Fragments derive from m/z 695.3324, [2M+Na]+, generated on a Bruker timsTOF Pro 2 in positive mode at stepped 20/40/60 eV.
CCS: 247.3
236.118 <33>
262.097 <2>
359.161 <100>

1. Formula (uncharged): C15H21FN6O2
